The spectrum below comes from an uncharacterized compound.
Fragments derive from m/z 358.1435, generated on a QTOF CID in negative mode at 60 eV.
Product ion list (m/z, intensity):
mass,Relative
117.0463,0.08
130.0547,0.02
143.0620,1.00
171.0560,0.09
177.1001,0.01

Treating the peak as [M+Cl]- leaves a neutral of 358.1435 - 34.9694 = 323.1741 Da.
Note: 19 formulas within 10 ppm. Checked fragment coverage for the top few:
C14H26FNO6 -1.0 ppm, 100%
C18H21N5O -1.6 ppm, 100%
C14H29NO5S -7.9 ppm, 100%
Candidate C18H21N5O preferred (-1.6 ppm, RDBE 11); candidates such as C14H26FNO6 achieve the same coverage only with more heteroatom kinds.
Proposed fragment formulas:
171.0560 C10H7N2O-, loss of C8H14ClN3
143.0620 C9H7N2-, loss of C9H14ClN3O
117.0463 C7H5N2-, loss of C11H16ClN3O
Note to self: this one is n1cccn1C1CCCN(C(=O)CCc2nc3ccccc3[nH]2)C1, C18H21N5O.
